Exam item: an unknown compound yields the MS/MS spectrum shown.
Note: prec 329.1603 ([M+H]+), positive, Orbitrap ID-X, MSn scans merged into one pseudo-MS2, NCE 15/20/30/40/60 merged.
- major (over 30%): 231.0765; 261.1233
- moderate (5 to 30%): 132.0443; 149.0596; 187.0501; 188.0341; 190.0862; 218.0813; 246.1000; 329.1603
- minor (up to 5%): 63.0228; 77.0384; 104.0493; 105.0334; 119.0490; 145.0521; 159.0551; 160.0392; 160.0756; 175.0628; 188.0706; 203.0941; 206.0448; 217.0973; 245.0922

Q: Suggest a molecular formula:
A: C17H20N4O3
Q: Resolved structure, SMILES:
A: COc1ccc(OC)c2c1cc(C(=O)NCCn1ccnc1)n2C
